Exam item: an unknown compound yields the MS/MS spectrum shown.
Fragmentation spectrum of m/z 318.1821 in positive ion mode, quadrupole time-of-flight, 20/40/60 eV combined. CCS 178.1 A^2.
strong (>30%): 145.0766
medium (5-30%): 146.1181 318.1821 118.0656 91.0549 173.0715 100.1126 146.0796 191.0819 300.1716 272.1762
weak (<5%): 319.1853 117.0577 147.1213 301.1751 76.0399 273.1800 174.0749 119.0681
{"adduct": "[M+H]+", "formula": "C17H23N3O3", "smiles": "c1(CC(=O)N(CC(=O)O)CC(C)(C)C)nn(C)c2ccccc12", "name": "2-[N-(2,2-dimethylpropyl)-2-(1-methyl-1H-indazol-3-yl)acetamido]acetic acid"}
